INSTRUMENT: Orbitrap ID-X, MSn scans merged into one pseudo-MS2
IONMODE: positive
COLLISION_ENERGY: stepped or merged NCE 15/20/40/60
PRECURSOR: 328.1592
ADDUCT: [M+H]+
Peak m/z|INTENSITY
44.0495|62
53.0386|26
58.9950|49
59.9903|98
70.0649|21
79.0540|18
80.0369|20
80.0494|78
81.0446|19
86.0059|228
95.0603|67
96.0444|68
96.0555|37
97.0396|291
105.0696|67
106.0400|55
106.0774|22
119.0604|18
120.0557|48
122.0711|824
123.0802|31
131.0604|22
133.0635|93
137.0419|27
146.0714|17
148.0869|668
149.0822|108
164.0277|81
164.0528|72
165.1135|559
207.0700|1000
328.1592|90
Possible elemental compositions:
C17H21N5S (+0.5 ppm), C12H24F2N3O3P (-1.3 ppm), C13H24ClF2N3O2 (-1.8 ppm), C14H22FN5OS (-3.0 ppm); 15 CHNOPSFCl formulas within 5 ppm
Chemical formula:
C17H21N5S
Which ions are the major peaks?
207.0700 C9H11N4S+; 148.0869 C8H10N3+; 122.0711 C6H8N3+
Connectivity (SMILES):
Cc1cc(C)cc(NC(=S)N2CCN(c3ncccn3)CC2)c1
